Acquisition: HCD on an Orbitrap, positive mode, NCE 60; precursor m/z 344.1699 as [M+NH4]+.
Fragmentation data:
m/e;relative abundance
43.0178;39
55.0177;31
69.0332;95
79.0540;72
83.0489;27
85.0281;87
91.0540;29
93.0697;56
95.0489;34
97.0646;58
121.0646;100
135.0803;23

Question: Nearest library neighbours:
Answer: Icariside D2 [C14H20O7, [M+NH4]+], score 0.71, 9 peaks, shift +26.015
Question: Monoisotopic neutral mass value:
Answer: 326.1366
Question: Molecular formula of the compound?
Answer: C16H22O7
Question: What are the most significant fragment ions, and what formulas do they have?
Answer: 135.0803 C9H11O+; 85.0281 C4H5O2+; 69.0332 C4H5O+; 55.0177 C3H3O+; 43.0178 C2H3O+
Question: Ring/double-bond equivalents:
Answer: 6
Question: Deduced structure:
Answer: OC1C=CC(OC(=O)C=CC)C(C)OC(=O)CCC1OC(C)=O
